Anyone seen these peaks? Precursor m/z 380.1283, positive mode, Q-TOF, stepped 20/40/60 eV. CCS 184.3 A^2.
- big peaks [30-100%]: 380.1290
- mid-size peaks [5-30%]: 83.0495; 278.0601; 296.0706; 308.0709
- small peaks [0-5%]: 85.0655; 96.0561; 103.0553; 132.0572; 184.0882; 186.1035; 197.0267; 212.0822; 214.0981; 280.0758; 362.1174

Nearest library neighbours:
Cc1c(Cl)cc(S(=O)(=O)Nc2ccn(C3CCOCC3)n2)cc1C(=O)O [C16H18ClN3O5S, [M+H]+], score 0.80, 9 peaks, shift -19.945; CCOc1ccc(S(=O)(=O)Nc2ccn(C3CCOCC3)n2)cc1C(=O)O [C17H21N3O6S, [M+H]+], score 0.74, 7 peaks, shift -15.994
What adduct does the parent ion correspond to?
[M+H]+
Which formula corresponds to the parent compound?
C17H21N3O5S
What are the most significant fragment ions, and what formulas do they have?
308.0709 C13H14N3O4S+, 278.0601 C12H12N3O3S+, 83.0495 C5H7O+
functional_groups:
carboxylic acid; sulfonamide; benzene ring; pyrazole
What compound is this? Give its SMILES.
CCc1ccc(S(=O)(=O)Nc2ccn(C3CCOCC3)n2)cc1C(=O)O
